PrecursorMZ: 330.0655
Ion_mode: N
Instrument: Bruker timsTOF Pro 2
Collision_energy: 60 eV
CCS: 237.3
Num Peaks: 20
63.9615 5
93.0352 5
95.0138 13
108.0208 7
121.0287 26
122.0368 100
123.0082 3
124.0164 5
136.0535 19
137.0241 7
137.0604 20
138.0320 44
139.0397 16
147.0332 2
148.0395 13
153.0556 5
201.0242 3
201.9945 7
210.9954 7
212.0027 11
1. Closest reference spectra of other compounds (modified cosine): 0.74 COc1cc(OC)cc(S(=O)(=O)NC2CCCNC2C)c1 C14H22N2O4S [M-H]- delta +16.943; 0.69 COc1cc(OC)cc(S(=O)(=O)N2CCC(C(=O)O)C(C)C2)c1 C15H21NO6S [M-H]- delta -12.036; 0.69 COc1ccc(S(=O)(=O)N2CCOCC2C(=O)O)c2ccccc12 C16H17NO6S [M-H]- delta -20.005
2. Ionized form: [M-H]-
3. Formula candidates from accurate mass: C13H17NO7S (+0.6 ppm), C11H14FN5O4S (-6.9 ppm), C12H10ClN9O (+9.3 ppm); 75 CHNOPSFCl formulas within 10 ppm
4. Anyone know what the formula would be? C13H17NO7S
5. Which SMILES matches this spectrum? COc1cc(OC)cc(S(=O)(=O)N2CCOCC2C(=O)O)c1
6. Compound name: 4-(3,5-dimethoxybenzenesulfonyl)morpholine-3-carboxylic acid
